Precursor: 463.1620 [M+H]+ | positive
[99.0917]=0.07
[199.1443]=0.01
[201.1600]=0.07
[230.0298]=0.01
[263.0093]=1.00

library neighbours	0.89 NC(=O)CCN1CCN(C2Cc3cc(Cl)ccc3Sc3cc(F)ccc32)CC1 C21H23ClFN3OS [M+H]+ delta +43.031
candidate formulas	C17H27F5N4OS2 (+0.2 ppm), C24H28ClFN2O2S (+0.7 ppm), C19H31ClF4N2S2 (-1.3 ppm), C15H32FN4O5PS2 (+2.5 ppm); 148 CHNOPSFCl formulas within 5 ppm
formula	C24H28ClFN2O2S
smiles	Fc1ccc2c(c1)Sc1ccc(Cl)cc1CC2N1CCN(CCC2OCCCO2)CC1
instrument	Orbitrap ID-X
collision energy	30% (normalized)
